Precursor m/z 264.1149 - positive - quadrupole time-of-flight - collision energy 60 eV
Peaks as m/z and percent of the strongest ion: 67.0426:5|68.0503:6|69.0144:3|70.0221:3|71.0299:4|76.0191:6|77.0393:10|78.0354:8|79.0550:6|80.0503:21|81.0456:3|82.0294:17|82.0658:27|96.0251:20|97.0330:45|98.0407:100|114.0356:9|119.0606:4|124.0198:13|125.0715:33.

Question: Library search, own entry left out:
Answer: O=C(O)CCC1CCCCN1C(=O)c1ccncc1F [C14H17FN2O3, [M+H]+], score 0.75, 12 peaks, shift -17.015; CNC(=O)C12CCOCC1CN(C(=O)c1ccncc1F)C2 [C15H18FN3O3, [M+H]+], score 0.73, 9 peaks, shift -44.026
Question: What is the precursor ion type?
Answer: [M+H]+
Question: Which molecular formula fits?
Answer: C13H14FN3O2
Question: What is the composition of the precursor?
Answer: C13H15FN3O2+
Question: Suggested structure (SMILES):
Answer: O=C1CC2CCC(CN1)N2C(=O)c1ccncc1F
Question: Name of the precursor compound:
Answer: 9-(3-fluoropyridine-4-carbonyl)-3,9-diazabicyclo[4.2.1]nonan-4-one
